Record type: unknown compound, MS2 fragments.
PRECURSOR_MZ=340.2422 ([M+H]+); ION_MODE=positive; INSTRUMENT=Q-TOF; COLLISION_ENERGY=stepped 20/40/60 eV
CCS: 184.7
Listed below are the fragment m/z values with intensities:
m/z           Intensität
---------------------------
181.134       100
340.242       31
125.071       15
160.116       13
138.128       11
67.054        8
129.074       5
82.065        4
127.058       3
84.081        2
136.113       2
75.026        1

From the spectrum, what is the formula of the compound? C18H33N3OS. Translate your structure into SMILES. C=C(C)CN1CCC(NC(=O)N(C)C2CCC(SCC)C2)CC1.
